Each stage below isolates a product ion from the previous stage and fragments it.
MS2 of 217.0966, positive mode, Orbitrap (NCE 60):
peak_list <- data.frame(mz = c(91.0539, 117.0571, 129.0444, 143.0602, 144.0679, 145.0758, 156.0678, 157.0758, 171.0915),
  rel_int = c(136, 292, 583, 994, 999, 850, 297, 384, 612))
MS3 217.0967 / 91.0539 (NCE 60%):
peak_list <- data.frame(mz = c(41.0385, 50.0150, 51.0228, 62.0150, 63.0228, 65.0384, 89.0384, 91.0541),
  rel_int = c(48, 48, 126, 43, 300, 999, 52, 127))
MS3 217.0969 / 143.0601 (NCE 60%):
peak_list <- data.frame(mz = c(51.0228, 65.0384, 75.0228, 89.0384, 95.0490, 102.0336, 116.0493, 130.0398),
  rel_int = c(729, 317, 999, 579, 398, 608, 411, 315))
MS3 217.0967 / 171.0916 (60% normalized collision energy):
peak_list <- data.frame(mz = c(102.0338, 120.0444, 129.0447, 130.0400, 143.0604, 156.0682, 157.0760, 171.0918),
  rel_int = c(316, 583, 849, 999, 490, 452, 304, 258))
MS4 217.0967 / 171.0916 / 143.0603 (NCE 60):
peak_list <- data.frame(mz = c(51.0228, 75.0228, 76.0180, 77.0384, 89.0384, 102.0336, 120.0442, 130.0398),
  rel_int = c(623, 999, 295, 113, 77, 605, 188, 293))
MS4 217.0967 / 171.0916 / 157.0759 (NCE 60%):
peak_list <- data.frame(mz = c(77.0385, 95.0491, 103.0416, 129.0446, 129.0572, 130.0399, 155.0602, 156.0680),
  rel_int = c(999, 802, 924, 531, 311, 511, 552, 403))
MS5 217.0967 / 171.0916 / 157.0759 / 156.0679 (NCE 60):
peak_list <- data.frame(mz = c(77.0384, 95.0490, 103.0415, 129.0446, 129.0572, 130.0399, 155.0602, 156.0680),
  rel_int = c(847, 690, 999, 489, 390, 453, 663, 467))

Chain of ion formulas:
C12H13N2O2+, minus C3H6O2 gives C9H7N2+
C12H13N2O2+, minus CH2O2 gives C11H11N2+, minus C2H4 gives C9H7N2+
C12H13N2O2+, minus CH2O2 gives C11H11N2+, minus CH2 gives C10H9N2+, minus H gives C10H8N2+
ADDUCT: [M+H]+
FORMULA: C12H12N2O2
SMILES: CC(Cc1cnc2ccccc2n1)C(=O)O
